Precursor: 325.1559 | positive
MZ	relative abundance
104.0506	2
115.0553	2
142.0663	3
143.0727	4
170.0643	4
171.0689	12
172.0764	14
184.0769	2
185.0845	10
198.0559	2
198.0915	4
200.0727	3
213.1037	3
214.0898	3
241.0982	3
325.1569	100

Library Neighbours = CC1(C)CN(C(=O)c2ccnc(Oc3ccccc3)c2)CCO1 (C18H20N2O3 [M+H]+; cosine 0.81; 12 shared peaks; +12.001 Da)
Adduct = [M+H]+
Candidate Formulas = C10H25N6O2PS (-3.4 ppm), C19H20N2O3 (+3.8 ppm), C14H21ClN6O (+6.4 ppm), C14H18F2N6O (-7.4 ppm); 40 CHNOPSFCl formulas within 10 ppm
Formula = C19H20N2O3
Smiles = O=C(c1ccnc(Oc2ccccc2)c1)N1CCOCC1C1CC1
Instrument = Bruker timsTOF Pro 2
Collision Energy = 20/40/60 eV combined
Ccs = 180.3
